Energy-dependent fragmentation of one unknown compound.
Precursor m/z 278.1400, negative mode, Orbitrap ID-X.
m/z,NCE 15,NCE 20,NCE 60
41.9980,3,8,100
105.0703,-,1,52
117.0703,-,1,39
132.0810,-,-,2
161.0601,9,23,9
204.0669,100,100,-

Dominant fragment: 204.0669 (C11H10NO3-) at low energy, 41.9980 (CNO-) at high energy.
{"adduct": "[M-H]-", "fragments": "204.0669 C11H10NO3-; 161.0601 C10H9O2-; 117.0703 C9H9-; 105.0703 C8H9-; 41.9980 CNO-", "formula": "C15H21NO4", "smiles": "c1(C)cccc(CC(NC(=O)OC(C)(C)C)C(=O)O)c1"}
